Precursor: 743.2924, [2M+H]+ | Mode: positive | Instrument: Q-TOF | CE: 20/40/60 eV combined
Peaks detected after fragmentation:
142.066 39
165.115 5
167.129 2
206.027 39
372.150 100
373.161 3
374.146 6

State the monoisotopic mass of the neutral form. 371.1416. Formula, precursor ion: C36H43N10O4S2+. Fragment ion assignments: 206.027 C10H8NO2S+; 165.115 C8H13N4+; 142.066 C10H8N+. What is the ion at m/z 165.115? C8H13N4+. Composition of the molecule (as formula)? C18H21N5O2S. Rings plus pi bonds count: 11. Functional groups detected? sulfonamide, benzene ring, pyridine. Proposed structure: c12cccnc1c(CS(=O)(=O)NC1CCCn3nc(CC)nc31)ccc2.
